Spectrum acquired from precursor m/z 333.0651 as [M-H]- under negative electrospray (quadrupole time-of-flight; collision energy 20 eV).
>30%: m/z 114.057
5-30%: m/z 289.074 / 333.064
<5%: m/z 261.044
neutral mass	334.0720
formula	C16H15ClN2O4
fragments	289.074 C15H14ClN2O2-, 261.044 C13H10ClN2O2-, 114.057 C5H8NO2-
neutral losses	CO2 (carbon dioxide) to 289.074
groups	carboxylic acid, amide, benzene ring, pyrrolidine, aryl chloride
smiles	O=C(O)C1CCCN1C(=O)Cc1coc(-c2ccc(Cl)cc2)n1
